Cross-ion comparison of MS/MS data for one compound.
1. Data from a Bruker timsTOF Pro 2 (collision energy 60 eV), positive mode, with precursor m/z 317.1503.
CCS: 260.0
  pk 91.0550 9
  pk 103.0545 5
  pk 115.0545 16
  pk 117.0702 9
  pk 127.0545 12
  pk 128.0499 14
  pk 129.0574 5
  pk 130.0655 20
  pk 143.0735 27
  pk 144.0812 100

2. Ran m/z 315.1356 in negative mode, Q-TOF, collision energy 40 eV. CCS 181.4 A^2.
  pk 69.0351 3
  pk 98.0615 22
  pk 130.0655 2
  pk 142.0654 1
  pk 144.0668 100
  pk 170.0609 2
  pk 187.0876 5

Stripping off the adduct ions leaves 316.1430 from 317.1503 as [M+H]+, 316.1429 from 315.1356 as [M-H]-.
Formula	C17H20N2O4
Fragments	from the [M+H]+ precursor, 144.0812 C10H10N+, 143.0735 C10H9N+, 130.0655 C9H8N+, 128.0499 C9H6N+, 115.0545 C9H7+
Smiles	Cc1cc2ccccc2n1CC(=O)N1CCC(O)(C(=O)O)CC1
Name	4-hydroxy-1-[2-(2-methyl-1H-indol-1-yl)acetyl]piperidine-4-carboxylic acid
